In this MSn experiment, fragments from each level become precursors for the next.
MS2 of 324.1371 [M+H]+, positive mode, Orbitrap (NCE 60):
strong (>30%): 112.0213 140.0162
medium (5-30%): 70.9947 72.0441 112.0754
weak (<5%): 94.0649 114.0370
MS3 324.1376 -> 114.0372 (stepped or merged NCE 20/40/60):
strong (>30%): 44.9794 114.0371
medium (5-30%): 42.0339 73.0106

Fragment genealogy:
C15H22N3O3S+ -(C10H14N2O3)-> C5H8NS+
1. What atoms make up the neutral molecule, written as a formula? C15H21N3O3S
2. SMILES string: Cc1nc(C)c(C(=O)N2C(C(=O)N(C)C)CC3OCCC32)s1
